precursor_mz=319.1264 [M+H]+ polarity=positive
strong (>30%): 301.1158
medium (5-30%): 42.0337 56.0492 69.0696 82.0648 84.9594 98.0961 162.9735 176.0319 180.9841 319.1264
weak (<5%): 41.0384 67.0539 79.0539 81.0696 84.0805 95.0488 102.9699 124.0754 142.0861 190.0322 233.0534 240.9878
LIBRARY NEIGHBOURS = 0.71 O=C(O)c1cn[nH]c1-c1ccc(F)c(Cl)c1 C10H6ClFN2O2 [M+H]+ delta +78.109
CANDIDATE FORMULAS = C14H17F3N2O3 (0.0 ppm), C11H24ClFN2O3S (+3.5 ppm), C11H18F4N2O4 (-3.6 ppm), C10H19N6O4P (-4.5 ppm); 28 CHNOPSFCl formulas within 5 ppm
FORMULA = C14H17F3N2O3
SMILES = C1CC(C)(O)CCN1C(=O)Nc1ccc(OC(F)(F)F)cc1
INSTRUMENT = Orbitrap ID-X
COLLISION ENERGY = NCE 15/20/30/60 merged
